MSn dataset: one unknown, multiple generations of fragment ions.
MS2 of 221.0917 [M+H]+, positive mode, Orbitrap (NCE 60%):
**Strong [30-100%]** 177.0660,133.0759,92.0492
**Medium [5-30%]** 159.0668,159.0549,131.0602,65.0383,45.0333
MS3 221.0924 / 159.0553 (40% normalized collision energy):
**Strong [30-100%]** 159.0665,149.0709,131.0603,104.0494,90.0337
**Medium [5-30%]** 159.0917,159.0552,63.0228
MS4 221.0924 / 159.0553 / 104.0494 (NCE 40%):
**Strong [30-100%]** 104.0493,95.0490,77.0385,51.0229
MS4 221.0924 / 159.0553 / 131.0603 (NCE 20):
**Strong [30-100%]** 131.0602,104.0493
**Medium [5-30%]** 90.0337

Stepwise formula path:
C11H13N2O3+, minus C2H6O2 gives C9H7N2O+, minus C2HNO gives C7H6N+
C11H13N2O3+, minus C2H6O2 gives C9H7N2O+, minus CO gives C8H7N2+
Formula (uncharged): C11H12N2O3. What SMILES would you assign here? Cc1nc2cc(C(=O)O)ccc2n1CCO.
